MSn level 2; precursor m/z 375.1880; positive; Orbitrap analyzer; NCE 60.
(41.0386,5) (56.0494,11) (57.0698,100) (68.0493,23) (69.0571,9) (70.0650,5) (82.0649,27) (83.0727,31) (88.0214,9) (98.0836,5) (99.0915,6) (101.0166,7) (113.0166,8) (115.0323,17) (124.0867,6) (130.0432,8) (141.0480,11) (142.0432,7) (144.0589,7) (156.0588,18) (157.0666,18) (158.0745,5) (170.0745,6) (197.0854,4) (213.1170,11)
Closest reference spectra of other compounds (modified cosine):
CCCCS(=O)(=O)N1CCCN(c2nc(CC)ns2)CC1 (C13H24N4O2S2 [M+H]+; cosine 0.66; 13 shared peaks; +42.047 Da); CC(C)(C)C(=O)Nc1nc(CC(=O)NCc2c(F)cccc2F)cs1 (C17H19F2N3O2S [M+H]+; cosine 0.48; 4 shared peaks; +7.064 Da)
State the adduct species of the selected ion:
[M+H]+
Provide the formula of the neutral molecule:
C16H30N4O2S2
Main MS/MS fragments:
157.0666 C6H11N3S+; 83.0727 C5H9N+; 82.0649 C5H8N+; 68.0493 C4H6N+; 57.0698 C4H9+
Which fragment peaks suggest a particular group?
57.0698 = butyl cation
Structure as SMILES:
CCc1nsc(N2CCCN(S(=O)(=O)CCCC(C)(C)C)CC2)n1
